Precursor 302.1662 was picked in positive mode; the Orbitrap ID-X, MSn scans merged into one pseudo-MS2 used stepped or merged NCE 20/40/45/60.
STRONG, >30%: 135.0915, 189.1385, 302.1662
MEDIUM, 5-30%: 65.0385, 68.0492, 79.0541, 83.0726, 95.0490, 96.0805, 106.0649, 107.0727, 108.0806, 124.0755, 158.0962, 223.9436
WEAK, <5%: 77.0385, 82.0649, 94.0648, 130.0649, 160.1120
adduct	[M+H]+
formula	C17H20FN3O
groups	tertiary amine; pyridine; pyrrolidine; aryl fluoride
smiles	Cc1cccc(CN2CCC(COc3ccc(F)cn3)C2)n1
name	2-[(3-{[(5-fluoropyridin-2-yl)oxy]methyl}pyrrolidin-1-yl)methyl]-6-methylpyridine
